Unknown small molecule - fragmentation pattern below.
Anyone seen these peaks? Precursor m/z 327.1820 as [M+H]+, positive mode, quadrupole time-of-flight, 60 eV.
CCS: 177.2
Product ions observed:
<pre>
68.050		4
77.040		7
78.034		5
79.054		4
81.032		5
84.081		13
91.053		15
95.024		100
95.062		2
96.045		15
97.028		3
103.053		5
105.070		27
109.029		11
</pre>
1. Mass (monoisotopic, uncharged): 326.1743
2. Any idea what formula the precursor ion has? C18H23N4O2+
3. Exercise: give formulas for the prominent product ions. 105.070 C8H9+; 96.045 C5H6NO+; 95.024 C4H3N2O+; 91.053 C7H7+; 84.081 C5H10N+
4. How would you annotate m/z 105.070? C8H9+
5. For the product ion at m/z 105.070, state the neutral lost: C10H14N4O2
6. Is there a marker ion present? 91.053 = benzyl/tropylium, 84.081 = tetrahydropyridinium (piperidine type), 77.040 = phenyl
7. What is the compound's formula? C18H22N4O2
8. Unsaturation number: 10
9. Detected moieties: amide; benzene ring; piperidine; pyrazole
10. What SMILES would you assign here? O=C(CCc1ccccc1)NC1CCN(C(=O)c2cc[nH]n2)CC1
11. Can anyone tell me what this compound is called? 3-phenyl-N-[1-(1H-pyrazole-3-carbonyl)piperidin-4-yl]propanamide
